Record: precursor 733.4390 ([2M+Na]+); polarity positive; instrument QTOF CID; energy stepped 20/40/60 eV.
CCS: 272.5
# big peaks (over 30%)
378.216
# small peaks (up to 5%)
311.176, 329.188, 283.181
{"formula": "C21H29N3O2", "precursor_ion": "C42H58N6NaO4+", "smiles": "CC(=O)N1CCN(c2ccccc2CNC(=O)C2CC23CCCC3)CC1"}
